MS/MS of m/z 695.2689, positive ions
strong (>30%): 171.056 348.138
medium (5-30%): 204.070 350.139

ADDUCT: [2M+H]+
FORMULA: C17H21N3O3S
PRECURSOR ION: C34H43N6O6S2+
FRAGMENTS: 204.070 C8H14NO3S+, 171.056 C10H7N2O+
SMILES: CS(=O)(=O)CC1CCCN(C(=O)c2cnn(-c3ccccc3)c2)C1
INSTRUMENT: Bruker timsTOF Pro 2
COLLISION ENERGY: stepped 20/40/60 eV
CCS: 240.2
